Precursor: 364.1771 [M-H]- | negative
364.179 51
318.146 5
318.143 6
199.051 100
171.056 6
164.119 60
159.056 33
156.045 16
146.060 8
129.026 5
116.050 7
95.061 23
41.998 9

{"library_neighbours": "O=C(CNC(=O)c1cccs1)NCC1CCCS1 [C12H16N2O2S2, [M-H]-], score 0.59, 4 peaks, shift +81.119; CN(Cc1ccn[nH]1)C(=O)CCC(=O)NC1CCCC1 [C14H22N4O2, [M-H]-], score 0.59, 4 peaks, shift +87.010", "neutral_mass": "365.1852", "formula": "C20H23N5O2", "fragments": "199.051 C11H7N2O2-, 164.119 C9H14N3-, 159.056 C9H7N2O-, 156.045 C10H6NO-, 95.061 C5H7N2-", "diagnostic_ions": "41.998 = cyanate", "rdbe": "12", "groups": "amide, benzene ring, indole, piperidine, pyrazole", "smiles": "Cc1cc(C2CCCN(C(=O)Cn3cc(C(N)=O)c4ccccc43)C2)n[nH]1", "instrument": "Orbitrap ID-X", "collision_energy": "merged NCE 20/30/60"}
